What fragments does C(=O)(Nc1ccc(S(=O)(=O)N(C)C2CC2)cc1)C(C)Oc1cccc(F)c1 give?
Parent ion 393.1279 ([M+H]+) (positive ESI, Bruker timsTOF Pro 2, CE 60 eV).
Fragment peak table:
> 118.0661 100
> 119.0738 92
> 117.0587 83
> 139.0565 74
> 91.0551 62
> 111.0616 31 [C7H8F+]
> 95.0300 30 [C6H4F+]
> 109.0459 29 [C7H6F+]
> 116.0503 24
> 104.0503 23
> 146.0613 22
> 147.0687 16
Collision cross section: 197.6
